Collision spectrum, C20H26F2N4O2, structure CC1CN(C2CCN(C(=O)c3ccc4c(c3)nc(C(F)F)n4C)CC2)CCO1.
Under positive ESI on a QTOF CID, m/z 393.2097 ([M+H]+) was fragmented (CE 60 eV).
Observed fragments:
strong (>30%): 181.0576 [C9H7F2N2+] 209.0548
medium (5-30%): 130.0530 [C8H6N2+]
weak (<5%): 104.0500 161.0513 [C9H6FN2+]
